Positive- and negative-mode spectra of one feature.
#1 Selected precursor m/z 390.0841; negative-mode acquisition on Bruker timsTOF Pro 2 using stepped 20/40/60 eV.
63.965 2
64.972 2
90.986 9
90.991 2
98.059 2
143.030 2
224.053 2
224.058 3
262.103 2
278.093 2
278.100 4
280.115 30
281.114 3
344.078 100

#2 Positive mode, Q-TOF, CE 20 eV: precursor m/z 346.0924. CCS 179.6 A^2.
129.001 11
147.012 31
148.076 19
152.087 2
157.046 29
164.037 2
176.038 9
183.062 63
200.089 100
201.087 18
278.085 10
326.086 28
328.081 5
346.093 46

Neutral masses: 345.0859 from 390.0841 as [M+HCOO]-, 345.0851 from 346.0924 as [M+H]+.
1. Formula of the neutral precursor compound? C15H17F2NO4S
2. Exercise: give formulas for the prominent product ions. from the [M+HCOO]- precursor, 344.078 C15H16F2NO4S-; 280.115 C15H16F2NO2-; 278.100 C15H14F2NO2-; 90.986 C2H3O2S-
3. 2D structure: O=C(NC1CC1c1ccc(OC(F)F)cc1)C1CCS(=O)(=O)C1
